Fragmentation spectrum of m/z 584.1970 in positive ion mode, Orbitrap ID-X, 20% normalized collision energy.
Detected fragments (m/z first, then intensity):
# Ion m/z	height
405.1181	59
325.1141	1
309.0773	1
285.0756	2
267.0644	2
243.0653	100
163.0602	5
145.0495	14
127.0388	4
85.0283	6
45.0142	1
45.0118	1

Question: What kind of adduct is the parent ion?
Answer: [M+NH4]+
Question: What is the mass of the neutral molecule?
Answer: 566.1636
Question: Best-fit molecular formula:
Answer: C26H30O14
Question: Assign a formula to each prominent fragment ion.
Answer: 405.1181 C20H21O9+; 243.0653 C14H11O4+; 163.0602 C6H11O5+; 145.0495 C6H9O4+; 127.0388 C6H7O3+; 85.0283 C4H5O2+
Question: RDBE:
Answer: 12
Question: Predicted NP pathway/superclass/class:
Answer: Shikimates and Phenylpropanoids > Isoflavonoids
Question: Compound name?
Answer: Mulberroside F
Question: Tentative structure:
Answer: OCC1OC(Oc2cc(O)cc(-c3cc4ccc(OC5OC(CO)C(O)C(O)C5O)cc4o3)c2)C(O)C(O)C1O
Question: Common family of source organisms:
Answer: Moraceae
